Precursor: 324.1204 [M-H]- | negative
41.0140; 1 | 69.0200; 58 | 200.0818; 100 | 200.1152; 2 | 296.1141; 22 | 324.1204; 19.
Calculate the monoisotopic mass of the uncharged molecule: 325.1287
Which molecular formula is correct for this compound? C15H15N7O2
Present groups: amide; ketone; benzene ring; imidazole
Propose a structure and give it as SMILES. n1ccn(C)c1C(=O)c1ccc(NC(=O)CCn2cnnn2)cc1
Instrument: Orbitrap ID-X
Which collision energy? 20% (normalized)
